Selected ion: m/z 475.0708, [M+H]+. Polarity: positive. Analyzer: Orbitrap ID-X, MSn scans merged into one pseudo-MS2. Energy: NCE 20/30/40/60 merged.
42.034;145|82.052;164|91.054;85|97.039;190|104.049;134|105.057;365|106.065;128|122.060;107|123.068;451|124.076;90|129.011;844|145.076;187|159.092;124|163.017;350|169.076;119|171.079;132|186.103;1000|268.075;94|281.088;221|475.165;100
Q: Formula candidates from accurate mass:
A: C12H27O13PS2 (+1.0 ppm), C18H17F3N4O4S2 (-1.7 ppm), C14H20ClFN4O9S (+2.5 ppm), C14H19F5O10S (+3.4 ppm), C18H15ClF4N6OS (-3.7 ppm); 246 CHNOPSFCl formulas within 5 ppm
Q: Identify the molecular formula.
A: C18H17F3N4O4S2
Q: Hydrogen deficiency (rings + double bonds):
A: 11
Q: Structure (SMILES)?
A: Cc1ccc(NS(=O)(=O)c2ccn(C)n2)cc1S(=O)(=O)Nc1cccc(C(F)(F)F)c1
